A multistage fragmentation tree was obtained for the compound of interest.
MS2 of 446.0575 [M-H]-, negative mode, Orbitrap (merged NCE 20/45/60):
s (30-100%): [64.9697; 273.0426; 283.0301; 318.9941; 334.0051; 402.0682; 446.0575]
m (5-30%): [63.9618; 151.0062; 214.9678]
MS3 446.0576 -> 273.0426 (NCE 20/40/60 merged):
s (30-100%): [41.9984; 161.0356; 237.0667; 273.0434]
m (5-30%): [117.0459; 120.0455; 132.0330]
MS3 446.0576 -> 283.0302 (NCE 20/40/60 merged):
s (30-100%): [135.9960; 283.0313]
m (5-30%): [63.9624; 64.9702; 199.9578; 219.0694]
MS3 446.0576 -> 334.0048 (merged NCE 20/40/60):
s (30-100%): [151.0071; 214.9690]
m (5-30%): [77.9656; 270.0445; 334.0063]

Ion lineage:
C20H17ClN3O5S- -(C6H8O2)-> C14H9ClN3O3S-
Question: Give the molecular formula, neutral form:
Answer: C20H18ClN3O5S
Question: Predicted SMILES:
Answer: O=C(O)C1CCN(S(=O)(=O)c2ccc(Cl)c(-c3nnc(-c4ccccc4)o3)c2)CC1
Question: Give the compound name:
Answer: 1-[4-CHLORO-3-(5-PHENYL-1,3,4-OXADIAZOL-2-YL)BENZENESULFONYL]PIPERIDINE-4-CARBOXYLIC ACID
